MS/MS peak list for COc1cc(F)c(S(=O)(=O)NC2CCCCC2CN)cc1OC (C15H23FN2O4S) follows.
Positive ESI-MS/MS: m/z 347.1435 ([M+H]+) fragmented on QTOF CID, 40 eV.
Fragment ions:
95.086;100% "C7H11+"
155.050;57% "C8H8FO2+"
171.045;33%
112.112;31% "C7H14N+"
219.012;11% "C8H8FO4S+"
67.054;11% "C5H7+"
93.070;8% "C7H9+"
143.051;6% "C7H8FO2+"
109.006;5%
97.045;4% "C6H6F+"
112.031;3% "C6H5FO+"
110.095;2% "C7H12N+"
77.038;2% "C6H5+"
127.056;2% "C7H8FO+"
CCS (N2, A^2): 183.2
